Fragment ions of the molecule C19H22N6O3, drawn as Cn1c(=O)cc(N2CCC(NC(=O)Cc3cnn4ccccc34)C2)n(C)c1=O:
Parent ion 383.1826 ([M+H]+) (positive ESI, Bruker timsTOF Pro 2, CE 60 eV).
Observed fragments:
BIG PEAKS, >30%: 131.0610 [C8H7N2+]. MID-SIZE PEAKS, 5-30%: 78.0346 [C5H4N+] 104.0501 151.0873. SMALL PEAKS, <5%: 82.0296 [C4H4NO+] 94.0657 [C6H8N+] 168.0775 [C7H10N3O2+] 208.1089 [C10H14N3O2+].
